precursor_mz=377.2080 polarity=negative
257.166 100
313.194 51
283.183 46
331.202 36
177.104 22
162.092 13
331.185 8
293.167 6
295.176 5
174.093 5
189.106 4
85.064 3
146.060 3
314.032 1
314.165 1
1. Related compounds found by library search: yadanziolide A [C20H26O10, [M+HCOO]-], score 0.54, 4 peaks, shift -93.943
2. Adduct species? [M+HCOO]-
3. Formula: C19H28N2O3
4. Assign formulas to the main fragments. 331.202 C19H27N2O3-; 313.194 C19H25N2O2-; 283.183 C18H23N2O-; 257.166 C16H21N2O-; 177.104 C10H13N2O-; 174.093 C11H12NO-; 162.092 C10H12NO-; 146.060 C9H8NO-
5. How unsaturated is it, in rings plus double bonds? 7
6. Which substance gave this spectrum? 2-[2-(4-hydroxyoxan-3-yl)pyrrolidin-1-yl]-N-[(4-methylphenyl)methyl]acetamide
7. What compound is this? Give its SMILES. Cc1ccc(CNC(=O)CN2CCCC2C2COCCC2O)cc1
8. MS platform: Bruker timsTOF Pro 2
9. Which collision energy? 40 eV
10. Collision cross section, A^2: 190.6
